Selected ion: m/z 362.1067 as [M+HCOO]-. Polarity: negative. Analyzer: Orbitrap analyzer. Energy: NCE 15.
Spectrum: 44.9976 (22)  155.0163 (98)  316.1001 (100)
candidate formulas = C17H19NO3S (-0.2 ppm), C9H21ClFN5O2S (-1.1 ppm), C12H20ClN5OS (+2.5 ppm), C17H17ClFN3 (-3.2 ppm); 25 CHNOPSFCl formulas within 5 ppm
formula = C17H19NO3S
smiles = Cc1ccc(S(=O)(=O)CCCC(=O)Nc2ccccc2)cc1
name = N-phenyl-4-tosylbutanamide
